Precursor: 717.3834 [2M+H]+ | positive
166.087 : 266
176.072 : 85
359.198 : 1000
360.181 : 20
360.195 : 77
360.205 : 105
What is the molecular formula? C20H26N2O4
Ion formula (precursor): C40H53N4O8+
Sum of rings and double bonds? 9
Suggested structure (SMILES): O=C(NCCC1CC2CCC1C2)C(=O)Nc1ccc2c(c1)OCCCO2
Instrument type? Bruker timsTOF Pro 2
CE: stepped 20/40/60 eV
